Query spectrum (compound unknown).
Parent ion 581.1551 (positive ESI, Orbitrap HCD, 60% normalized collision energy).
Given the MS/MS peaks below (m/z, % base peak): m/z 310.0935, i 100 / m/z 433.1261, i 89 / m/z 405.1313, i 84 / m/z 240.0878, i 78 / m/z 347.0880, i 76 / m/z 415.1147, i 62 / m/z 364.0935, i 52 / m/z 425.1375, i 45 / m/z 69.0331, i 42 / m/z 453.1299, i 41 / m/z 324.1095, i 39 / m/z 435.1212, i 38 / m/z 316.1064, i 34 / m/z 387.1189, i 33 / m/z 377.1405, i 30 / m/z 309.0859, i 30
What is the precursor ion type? [M+H]+
Based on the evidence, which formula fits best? C23H26FN6O9P
Annotated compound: Fostamatinib
Molecular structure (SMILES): O(C)c1c(OC)cc(Nc2ncc(F)c(Nc3ccc4c(n3)N(COP(=O)(O)O)C(=O)C(C)(C)O4)n2)cc1OC
